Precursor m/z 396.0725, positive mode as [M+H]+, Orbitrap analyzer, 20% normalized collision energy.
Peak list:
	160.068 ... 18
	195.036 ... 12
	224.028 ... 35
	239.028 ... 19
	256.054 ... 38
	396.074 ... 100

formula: C18H13ClF3N3O2
smiles: C1(c2ncc(F)cc2F)=NC(c2ccc(F)cc2Cl)C(C(=O)OC)=C(C)N1
name: Bay 41-4109 racemate
